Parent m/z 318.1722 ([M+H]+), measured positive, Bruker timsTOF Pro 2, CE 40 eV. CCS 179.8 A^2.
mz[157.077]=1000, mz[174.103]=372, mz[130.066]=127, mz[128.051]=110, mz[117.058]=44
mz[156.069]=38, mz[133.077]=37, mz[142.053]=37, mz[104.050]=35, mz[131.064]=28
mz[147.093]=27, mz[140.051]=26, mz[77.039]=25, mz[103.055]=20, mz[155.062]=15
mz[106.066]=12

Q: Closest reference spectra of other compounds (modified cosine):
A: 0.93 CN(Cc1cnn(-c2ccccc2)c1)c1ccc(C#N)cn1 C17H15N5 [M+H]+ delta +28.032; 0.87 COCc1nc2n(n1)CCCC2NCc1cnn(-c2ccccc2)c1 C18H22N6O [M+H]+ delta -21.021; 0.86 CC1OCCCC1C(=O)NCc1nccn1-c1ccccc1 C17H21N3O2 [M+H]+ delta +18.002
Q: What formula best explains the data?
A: C19H19N5
Q: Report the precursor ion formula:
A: C19H20N5+
Q: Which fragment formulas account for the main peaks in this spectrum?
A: 174.103 C10H12N3+; 157.077 C10H9N2+; 130.066 C9H8N+; 128.051 C9H6N+; 117.058 C8H7N+
Q: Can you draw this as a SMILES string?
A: Cc1cc(C)c(C#N)c(N(C)Cc2cnn(-c3ccccc3)c2)n1
